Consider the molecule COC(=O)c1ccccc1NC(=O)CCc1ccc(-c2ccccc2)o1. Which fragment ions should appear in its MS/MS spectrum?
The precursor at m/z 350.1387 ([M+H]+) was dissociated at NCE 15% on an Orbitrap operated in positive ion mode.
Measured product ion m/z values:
# M (5-30%)
120.0442 350.1371
# S (>30%)
152.0704 157.0646 318.1119
